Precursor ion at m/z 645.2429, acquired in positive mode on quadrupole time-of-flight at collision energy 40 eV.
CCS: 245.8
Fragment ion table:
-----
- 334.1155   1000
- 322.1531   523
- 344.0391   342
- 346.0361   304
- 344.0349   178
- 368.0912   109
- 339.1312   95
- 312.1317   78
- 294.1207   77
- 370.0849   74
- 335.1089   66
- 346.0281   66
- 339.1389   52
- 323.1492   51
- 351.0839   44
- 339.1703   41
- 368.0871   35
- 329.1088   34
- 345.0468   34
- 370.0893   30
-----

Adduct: [2M+Na]+
Neutral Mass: 311.1270
Formula: C17H17N3O3
Fragments: 334.1155 C17H17N3NaO3+
Groups: carboxylic acid, nitrile, benzene ring
Name: 3-[(5-cyano-3,4-diethyl-6-oxo-1,6-dihydropyridazin-1-yl)methyl]benzoic acid
Smiles: CCc1nn(Cc2cccc(C(=O)O)c2)c(=O)c(C#N)c1CC
